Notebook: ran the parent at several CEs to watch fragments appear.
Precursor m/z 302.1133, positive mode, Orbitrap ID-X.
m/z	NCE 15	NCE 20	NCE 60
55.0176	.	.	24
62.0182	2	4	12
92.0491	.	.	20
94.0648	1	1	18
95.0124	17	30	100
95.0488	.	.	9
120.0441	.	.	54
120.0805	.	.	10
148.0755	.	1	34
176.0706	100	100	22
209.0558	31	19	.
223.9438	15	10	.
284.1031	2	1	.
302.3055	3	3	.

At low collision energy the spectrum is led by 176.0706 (C10H10NO2+); at high energy, 95.0124 (C5H3O2+) takes over.
Ion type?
[M+H]+
Composition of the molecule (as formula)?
C15H15N3O4
What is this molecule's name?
4-[2-(2-furoyl)hydrazino]-4-oxo-N-phenylbutanamide
Structure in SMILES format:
O=C(CCC(=O)Nc1ccccc1)NNC(=O)c1ccco1
